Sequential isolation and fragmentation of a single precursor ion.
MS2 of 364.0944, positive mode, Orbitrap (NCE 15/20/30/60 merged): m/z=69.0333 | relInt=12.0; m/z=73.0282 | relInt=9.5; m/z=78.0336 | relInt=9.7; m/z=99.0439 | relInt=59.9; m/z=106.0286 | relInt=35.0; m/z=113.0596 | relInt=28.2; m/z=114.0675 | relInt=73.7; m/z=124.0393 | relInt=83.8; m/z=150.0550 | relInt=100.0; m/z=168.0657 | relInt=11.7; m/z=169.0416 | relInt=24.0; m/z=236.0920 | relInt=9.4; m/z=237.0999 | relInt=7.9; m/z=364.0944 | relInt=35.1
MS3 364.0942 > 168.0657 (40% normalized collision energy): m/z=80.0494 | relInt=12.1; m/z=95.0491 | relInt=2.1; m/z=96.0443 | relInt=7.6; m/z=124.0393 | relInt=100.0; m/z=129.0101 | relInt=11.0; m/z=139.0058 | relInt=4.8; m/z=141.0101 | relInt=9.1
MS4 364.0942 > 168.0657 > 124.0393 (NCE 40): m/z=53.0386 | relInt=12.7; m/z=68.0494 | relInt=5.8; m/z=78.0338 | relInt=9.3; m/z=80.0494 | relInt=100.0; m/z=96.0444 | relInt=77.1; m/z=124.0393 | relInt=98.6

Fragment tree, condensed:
C18H19ClNO5+ -(C10H9ClO2)-> C8H10NO3+ -(C2H4O)-> C6H6NO2+
Question: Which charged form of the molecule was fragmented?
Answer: [M+H]+
Question: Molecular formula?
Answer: C18H18ClNO5
Question: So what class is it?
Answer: Phenoxyacetic acid derivatives
Question: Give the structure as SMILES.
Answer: c1ccc(C(=O)OCCOC(=O)C(C)(C)Oc2ccc(Cl)cc2)cn1
Question: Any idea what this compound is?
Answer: Etofibrate
